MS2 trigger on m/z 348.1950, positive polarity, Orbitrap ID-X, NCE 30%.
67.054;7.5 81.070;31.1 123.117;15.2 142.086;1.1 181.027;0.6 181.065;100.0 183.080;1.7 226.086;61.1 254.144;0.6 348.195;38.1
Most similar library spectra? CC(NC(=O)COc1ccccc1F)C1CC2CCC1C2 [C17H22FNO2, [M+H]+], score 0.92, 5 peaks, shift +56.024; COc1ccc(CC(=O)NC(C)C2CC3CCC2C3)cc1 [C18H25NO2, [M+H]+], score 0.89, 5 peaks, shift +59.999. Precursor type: [M+H]+. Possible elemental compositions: C15H26F5NO2 (-1.9 ppm), C16H22FN7O (+2.1 ppm), C23H25NO2 (-2.3 ppm), C21H24F3N (+4.7 ppm); 17 CHNOPSFCl formulas within 5 ppm. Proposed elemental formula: C23H25NO2. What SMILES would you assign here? CC(NC(=O)C1c2ccccc2Oc2ccccc21)C1CC2CCC1C2. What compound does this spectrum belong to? N-(1-bicyclo[2.2.1]hept-2-ylethyl)-9H-xanthene-9-carboxamide.
